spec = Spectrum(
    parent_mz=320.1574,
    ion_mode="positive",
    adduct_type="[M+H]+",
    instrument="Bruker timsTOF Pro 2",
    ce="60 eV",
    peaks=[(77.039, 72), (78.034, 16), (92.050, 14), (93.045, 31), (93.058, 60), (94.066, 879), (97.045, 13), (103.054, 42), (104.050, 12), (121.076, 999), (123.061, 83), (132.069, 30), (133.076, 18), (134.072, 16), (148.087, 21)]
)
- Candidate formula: C17H19F2N3O
- Resolved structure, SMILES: Cc1ccc(OC(F)F)c(CN2CCc3nccc(N)c3C2)c1
